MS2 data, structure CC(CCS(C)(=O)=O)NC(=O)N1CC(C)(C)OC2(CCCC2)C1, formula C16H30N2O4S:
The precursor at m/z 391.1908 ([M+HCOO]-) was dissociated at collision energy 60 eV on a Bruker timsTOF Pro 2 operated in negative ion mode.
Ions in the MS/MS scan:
1) 78.986 100 <CH3O2S->
2) 176.037 20 <C6H10NO3S->
3) 83.051 20 <C5H7O->
4) 81.035 12 <C5H5O->
5) 150.092 10 <C9H12NO->
6) 112.076 10 <C6H10NO->
7) 170.990 4
8) 81.032 4
CCS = 193.6
